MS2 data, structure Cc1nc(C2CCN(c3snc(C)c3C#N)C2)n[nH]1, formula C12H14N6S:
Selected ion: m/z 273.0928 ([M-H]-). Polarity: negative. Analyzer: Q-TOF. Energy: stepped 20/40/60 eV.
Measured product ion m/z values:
s above 30% of base peak: [273.0928 [C12H13N6S-] 122.0728 [C6H8N3-]]
m 5-30%: [138.0139 [C5H4N3S-]]
w below 5%: [245.0613 [C10H9N6S-] 164.0291 [C7H6N3S-] 121.0648 [C6H7N3-] 95.9790]
